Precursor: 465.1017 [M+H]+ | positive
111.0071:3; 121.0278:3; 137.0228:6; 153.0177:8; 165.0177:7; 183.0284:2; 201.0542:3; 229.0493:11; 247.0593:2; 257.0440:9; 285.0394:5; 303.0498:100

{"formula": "C21H20O12", "fragments": "303.0498 C15H11O7+, 285.0394 C15H9O6+, 257.0440 C14H9O5+, 165.0177 C8H5O4+, 153.0177 C7H5O4+", "class": "Phenylpropanoids and polyketides > Flavonoids", "np_class": "Shikimates and Phenylpropanoids > Flavonoids", "name": "Quercimeritrin", "smiles": "c1(O)ccc(-c2oc3cc(OC4OC(CO)C(O)C(O)C4O)cc(O)c3c(=O)c2O)cc1O", "reported_from": "Salix purpurea, Salix pentandroides, Salix caprea, Punica granatum and others", "instrument": "Orbitrap ID-X", "collision_energy": "60% (normalized)"}
